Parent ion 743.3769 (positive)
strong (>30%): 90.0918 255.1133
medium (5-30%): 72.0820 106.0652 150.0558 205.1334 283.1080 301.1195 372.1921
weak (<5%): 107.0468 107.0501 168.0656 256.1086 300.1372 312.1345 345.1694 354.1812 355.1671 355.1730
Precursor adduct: [2M+H]+. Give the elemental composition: C20H25N3O4. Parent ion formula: C40H51N6O8+. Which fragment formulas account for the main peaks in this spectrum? 372.1921 C20H26N3O4+, 283.1080 C16H15N2O3+, 255.1133 C15H15N2O2+, 205.1334 C12H17N2O+, 150.0558 C8H8NO2+, 106.0652 C7H8N+, 90.0918 C4H12NO+, 72.0820 C4H10N+. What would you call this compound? 2-cyclobutyl-N-(4-{[(1-hydroxybutan-2-yl)carbamoyl]methyl}phenyl)-1,3-oxazole-4-carboxamide. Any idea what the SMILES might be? CCC(CO)NC(=O)Cc1ccc(NC(=O)c2coc(C3CCC3)n2)cc1. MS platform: Bruker timsTOF Pro 2. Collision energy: 60 eV. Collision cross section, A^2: 281.3.
